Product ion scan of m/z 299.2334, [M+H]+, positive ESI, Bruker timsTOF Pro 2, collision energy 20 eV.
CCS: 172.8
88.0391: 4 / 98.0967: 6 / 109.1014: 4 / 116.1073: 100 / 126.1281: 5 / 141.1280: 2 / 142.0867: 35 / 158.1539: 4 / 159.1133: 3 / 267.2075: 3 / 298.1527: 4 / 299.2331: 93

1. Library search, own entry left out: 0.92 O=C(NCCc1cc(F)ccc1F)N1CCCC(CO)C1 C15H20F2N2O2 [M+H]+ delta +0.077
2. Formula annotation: C16H30N2O3
3. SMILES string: CCC1(CC)C(NC(=O)N2CCCC(CO)C2)CC1OC
4. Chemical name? N-(2,2-diethyl-3-methoxycyclobutyl)-3-(hydroxymethyl)piperidine-1-carboxamide
